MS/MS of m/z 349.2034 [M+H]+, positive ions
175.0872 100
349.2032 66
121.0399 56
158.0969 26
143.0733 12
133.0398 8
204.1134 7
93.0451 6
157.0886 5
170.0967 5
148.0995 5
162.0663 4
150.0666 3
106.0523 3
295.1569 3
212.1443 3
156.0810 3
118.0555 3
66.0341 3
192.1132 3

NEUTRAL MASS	348.1950
CANDIDATE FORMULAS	C13H26ClFN8 (+2.4 ppm), C21H24N4O (+3.2 ppm), C18H30F2O2S (+7.7 ppm); 33 CHNOPSFCl formulas within 10 ppm
FORMULA	C21H24N4O
FRAGMENTS	204.1134 C11H14N3O+; 175.0872 C10H11N2O+; 158.0969 C11H12N+; 157.0886 C11H11N+; 143.0733 C10H9N+; 133.0398 C7H5N2O+; 121.0399 C6H5N2O+; 93.0451 C5H5N2+
SMILES	Cc1ccc2c(CCNC(=O)c3ccc(NCC4CC4)nc3)c[nH]c2c1
INSTRUMENT	Bruker timsTOF Pro 2
COLLISION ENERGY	stepped 20/40/60 eV
CCS	186.9
